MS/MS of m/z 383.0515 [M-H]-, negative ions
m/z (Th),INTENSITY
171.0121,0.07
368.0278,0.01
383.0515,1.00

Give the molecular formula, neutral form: C19H16N2O3S2
Determine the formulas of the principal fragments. 171.0121 C7H7O3S-
Q: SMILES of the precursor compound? COc1ccc(S(=O)(=O)Nc2cc(-c3csc(C#N)c3)ccc2C)cc1
Instrument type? Orbitrap ID-X
Energy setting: 20% (normalized)
